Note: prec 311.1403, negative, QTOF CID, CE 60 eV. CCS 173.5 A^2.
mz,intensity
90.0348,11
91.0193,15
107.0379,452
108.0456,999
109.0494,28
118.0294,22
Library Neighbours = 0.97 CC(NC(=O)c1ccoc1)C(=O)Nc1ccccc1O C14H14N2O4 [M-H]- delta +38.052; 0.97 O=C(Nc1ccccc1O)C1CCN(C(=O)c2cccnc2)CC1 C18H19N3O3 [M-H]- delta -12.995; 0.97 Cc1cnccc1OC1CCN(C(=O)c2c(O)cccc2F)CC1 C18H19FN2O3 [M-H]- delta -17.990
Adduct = [M-H]-
Neutral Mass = 312.1474
Formula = C18H20N2O3
Fragments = 108.0456 C6H6NO-; 107.0379 C6H5NO-
Rdbe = 10
Smiles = CC(NC(=O)CCC(=O)Nc1ccccc1O)c1ccccc1
